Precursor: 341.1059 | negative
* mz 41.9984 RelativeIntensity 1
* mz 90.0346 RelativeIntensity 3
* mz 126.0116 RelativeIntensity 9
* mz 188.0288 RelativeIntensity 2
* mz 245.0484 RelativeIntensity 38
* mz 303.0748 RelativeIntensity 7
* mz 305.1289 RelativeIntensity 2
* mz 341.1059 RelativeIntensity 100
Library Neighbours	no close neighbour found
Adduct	[M-H]-
Candidate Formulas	C19H19ClN2O2 (-1.0 ppm), C17H23FO2S2 (+2.4 ppm), C12H19ClN8S (-3.0 ppm), C13H23FO7S (-4.9 ppm); 37 CHNOPSFCl formulas within 5 ppm
Formula	C19H19ClN2O2
Smiles	O=C(Nc1ccccc1)c1ccc(Cl)c(NC(=O)C2CCCC2)c1
Instrument	Orbitrap ID-X, MSn scans merged into one pseudo-MS2
Collision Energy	stepped or merged NCE 20/30/40/60
